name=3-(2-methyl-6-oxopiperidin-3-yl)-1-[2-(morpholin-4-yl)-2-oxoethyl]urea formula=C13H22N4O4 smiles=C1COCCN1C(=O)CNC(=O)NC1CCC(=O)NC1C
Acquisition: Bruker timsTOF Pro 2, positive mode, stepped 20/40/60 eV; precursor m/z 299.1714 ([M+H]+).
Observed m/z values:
88.076		0.34 = C4H10NO+
100.077		0.05 = C5H10NO+
112.077		0.11 = C6H10NO+
129.103		0.07 = C6H13N2O+
145.098		1.00 = C6H13N2O2+
146.095		0.03
171.078		0.18 = C7H11N2O3+
212.106		0.08
299.171		0.02 = C13H23N4O4+
Collision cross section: 148.9
